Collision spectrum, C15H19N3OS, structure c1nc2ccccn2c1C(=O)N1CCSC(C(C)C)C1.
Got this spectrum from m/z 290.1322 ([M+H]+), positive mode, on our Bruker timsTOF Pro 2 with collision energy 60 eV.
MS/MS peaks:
5 to 30%: 131.060, 132.067, 144.055, 145.039, 145.076, 146.072, 186.067, 214.097
over 30%: 78.034, 118.052, 119.060, 174.067
